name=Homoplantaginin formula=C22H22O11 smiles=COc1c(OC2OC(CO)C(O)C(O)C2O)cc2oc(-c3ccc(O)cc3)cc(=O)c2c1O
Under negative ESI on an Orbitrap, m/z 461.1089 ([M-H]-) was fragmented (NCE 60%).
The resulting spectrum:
<pre>
    117.035 [9]
    163.004 [20]
    227.035 [10]
    255.029 [35]
    283.024 [100]
    284.032 [9]
    285.040 [10]
    297.039 [23]
</pre>
